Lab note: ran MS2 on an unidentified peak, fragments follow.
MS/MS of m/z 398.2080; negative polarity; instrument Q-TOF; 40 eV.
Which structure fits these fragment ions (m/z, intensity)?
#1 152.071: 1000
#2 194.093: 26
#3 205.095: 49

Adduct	[M-H]-
Formula	C22H29N3O4
Smiles	CC(C(=O)NCc1cccnc1OC1CCCC1)N1C(=O)C2CCCCC2C1=O
